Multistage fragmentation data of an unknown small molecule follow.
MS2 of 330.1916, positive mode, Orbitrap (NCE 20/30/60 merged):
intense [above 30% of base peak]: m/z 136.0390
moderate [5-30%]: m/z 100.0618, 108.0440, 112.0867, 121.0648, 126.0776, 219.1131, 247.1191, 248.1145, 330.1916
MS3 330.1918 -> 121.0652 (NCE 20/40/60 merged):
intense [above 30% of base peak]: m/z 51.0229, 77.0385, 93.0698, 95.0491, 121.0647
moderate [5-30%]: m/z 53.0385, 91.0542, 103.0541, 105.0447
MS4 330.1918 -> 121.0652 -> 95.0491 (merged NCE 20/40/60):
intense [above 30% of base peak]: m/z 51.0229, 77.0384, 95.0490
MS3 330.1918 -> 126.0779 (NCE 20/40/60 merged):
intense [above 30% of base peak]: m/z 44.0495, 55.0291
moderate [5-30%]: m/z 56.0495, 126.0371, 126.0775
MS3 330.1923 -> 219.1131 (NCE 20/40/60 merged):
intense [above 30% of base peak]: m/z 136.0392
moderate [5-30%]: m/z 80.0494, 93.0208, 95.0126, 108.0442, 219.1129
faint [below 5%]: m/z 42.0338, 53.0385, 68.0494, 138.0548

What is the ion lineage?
C17H24N5O2+ -(C5H9N3)-> C12H15N2O2+
adduct	[M+H]+
formula	C17H23N5O2
smiles	CCCn1cnnc1C1CCCCN1C(=O)c1ccc(OC)nc1
